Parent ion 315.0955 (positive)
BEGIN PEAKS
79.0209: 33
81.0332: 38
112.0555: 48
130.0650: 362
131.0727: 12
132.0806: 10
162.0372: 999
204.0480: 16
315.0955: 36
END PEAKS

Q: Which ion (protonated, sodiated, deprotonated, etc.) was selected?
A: [M+H]+
Q: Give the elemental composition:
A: C17H15FN2OS
Q: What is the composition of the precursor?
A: C17H16FN2OS+
Q: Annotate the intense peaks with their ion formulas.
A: 162.0372 C9H8NS+; 130.0650 C9H8N+; 112.0555 C6H7FN+
Q: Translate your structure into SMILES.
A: [nH]1c(C)c(SCC(=O)Nc2ccc(F)cc2)c2ccccc12
Q: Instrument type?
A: Orbitrap ID-X
Q: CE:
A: 20% (normalized)
